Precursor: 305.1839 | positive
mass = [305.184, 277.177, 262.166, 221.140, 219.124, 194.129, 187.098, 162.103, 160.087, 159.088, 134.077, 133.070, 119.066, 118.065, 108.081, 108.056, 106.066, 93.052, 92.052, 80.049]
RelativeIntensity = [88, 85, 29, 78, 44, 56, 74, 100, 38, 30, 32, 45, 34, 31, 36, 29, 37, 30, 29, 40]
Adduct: [M+H]+
Candidate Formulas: C15H23F3N2O (+1.2 ppm), C13H20N8O (+2.0 ppm), C18H22F2N2 (+5.0 ppm), C10H24N8OS (-9.1 ppm); 15 CHNOPSFCl formulas within 10 ppm
Formula: C13H20N8O
Fragments: 221.140 C11H17N4O+, 219.124 C11H15N4O+, 194.129 C10H16N3O+, 187.098 C10H11N4+, 162.103 C9H12N3+
Groups: methoxy, pyrrolidine
Smiles: COCc1n[nH]c(C2CN(c3nnnn3C)CC2C2CC2)n1
Instrument: Bruker timsTOF Pro 2
Collision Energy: 20/40/60 eV combined
Ccs: 170.9
